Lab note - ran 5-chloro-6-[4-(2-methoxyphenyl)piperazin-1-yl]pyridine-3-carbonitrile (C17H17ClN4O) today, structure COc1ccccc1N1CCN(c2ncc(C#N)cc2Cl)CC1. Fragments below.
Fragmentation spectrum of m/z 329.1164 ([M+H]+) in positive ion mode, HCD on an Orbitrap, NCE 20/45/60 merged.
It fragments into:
- HIGH, >30%: 329.1162 [C17H18ClN4O+],180.0324 [C8H7ClN3+]
- MID, 5-30%: 120.0442 [C7H6NO+],150.0913 [C9H12NO+],121.0521,118.0650 [C8H8N+],206.0481 [C10H9ClN3+]
- LOW, <5%: 153.0212 [C7H6ClN2+]
